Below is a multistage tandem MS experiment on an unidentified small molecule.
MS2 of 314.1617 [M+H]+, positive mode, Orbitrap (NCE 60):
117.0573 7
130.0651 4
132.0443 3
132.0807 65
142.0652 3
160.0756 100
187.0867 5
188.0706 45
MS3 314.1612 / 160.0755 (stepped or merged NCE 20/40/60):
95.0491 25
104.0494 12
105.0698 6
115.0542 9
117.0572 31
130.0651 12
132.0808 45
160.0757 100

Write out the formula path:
C16H20N5O2+, minus C6H10N4O gives C10H10NO+
Question: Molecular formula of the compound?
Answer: C16H19N5O2
Question: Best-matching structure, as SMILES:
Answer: C1CCN(c2ccccc2C(=O)NC(C)c2nncn2C)C1=O
